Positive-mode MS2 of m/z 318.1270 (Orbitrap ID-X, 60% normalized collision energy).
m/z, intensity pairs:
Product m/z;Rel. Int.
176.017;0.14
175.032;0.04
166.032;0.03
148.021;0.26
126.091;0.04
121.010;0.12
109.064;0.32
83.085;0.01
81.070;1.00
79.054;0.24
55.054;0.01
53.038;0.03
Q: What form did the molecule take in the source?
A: [M+H]+
Q: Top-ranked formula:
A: C16H19N3O2S
Q: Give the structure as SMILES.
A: C(N)(=O)C1CCCCC1NC(=O)Cc1nsc2ccccc12
